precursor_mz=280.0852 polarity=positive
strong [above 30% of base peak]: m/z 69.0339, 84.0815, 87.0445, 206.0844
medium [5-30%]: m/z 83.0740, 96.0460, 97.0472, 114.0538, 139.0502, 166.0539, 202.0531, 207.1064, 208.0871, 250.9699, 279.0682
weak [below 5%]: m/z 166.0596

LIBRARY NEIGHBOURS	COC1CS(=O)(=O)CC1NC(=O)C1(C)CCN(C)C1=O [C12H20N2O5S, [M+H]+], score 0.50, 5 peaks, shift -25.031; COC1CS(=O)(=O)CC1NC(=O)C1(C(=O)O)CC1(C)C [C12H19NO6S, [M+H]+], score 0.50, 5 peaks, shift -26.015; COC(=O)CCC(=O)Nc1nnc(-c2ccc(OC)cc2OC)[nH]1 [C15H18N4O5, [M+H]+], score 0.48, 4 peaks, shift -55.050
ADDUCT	[M+H]+
CANDIDATE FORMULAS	C10H17NO6S (+1.0 ppm), C10H15ClFN3O3 (-2.4 ppm), C11H19ClNO3P (-4.2 ppm), C10H14FNO7 (+8.9 ppm); 32 CHNOPSFCl formulas within 10 ppm
FORMULA	C10H17NO6S
RDBE	3
GROUPS	carboxylic acid, amide, sulfone, methoxy
SMILES	COC1CS(=O)(=O)CC1NC(=O)C(C)(C)C(=O)O
INSTRUMENT	Bruker timsTOF Pro 2
COLLISION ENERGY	40 eV
CCS	156.6
